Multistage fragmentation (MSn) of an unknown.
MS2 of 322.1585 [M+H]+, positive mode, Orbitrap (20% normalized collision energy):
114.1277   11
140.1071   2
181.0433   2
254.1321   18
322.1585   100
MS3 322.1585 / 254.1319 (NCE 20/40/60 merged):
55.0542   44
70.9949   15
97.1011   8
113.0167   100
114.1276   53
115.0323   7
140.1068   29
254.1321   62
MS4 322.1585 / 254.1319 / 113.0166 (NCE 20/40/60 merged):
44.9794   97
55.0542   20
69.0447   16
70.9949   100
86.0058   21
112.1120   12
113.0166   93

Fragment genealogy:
C16H24N3O2S+, minus C4H4O gives C12H20N3OS+, minus C8H15NO gives C4H5N2S+
FORMULA	C16H23N3O2S
SMILES	CCC1CCCCN1C(=O)Cc1csc(NC(=O)C2CC2)n1
